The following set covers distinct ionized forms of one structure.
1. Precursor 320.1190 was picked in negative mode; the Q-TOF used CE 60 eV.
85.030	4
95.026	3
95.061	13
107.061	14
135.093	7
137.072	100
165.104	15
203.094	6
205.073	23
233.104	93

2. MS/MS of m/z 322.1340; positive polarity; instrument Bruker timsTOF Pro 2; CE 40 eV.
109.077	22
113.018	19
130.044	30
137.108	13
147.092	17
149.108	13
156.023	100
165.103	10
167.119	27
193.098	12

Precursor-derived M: 321.1263 from 320.1190 as [M-H]-, 321.1267 from 322.1340 as [M+H]+.
State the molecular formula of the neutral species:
C14H19N5O2S
Write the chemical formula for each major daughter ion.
from the [M-H]- precursor, 165.104 C9H13N2O-; 137.072 C7H9N2O-; 135.093 C8H11N2-; 107.061 C6H7N2-; 95.061 C5H7N2-
Enter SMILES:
CCc1nnc(NC(=O)C2CCOC2c2cnn(CC)c2)s1
